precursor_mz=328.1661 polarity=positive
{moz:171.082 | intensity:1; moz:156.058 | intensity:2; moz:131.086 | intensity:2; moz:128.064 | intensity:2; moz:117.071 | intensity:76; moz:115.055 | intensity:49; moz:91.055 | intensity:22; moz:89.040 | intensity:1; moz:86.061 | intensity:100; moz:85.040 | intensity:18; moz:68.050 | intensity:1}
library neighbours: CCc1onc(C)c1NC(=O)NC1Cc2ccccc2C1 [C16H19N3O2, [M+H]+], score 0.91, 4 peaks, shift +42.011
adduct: [M+H]+
neutral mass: 327.1583
formula: C18H21N3O3
fragments: 117.071 C9H9+, 115.055 C9H7+, 91.055 C7H7+, 86.061 C4H8NO+, 85.040 C3H5N2O+
name: 1-[3-(5-methyl-1,3,4-oxadiazol-2-yl)morpholin-4-yl]-5-phenylpent-4-en-1-one
smiles: Cc1nnc(C2COCCN2C(=O)CCC=Cc2ccccc2)o1
instrument: Bruker timsTOF Pro 2
collision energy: 60 eV
ccs: 174.2
